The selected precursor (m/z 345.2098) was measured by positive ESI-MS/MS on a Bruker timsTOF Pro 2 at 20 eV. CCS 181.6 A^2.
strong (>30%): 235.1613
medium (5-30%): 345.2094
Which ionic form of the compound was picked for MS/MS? [M+H]+. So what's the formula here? C19H25FN4O. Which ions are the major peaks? 235.1613 C14H20FN2+. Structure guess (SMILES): CC1CN(Cc2ccc(F)cc2)CCN1C(C)c1nc(C2CC2)no1.
